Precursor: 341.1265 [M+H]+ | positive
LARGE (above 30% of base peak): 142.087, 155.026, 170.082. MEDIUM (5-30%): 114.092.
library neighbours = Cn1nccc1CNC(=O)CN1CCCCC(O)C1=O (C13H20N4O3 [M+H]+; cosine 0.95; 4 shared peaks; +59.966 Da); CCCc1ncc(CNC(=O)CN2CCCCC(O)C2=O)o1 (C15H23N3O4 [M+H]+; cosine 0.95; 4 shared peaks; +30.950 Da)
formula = C16H21ClN2O4
smiles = COc1ccc(CNC(=O)CN2CCCCC(O)C2=O)cc1Cl
instrument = Bruker timsTOF Pro 2
collision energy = 20 eV
ccs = 181.5
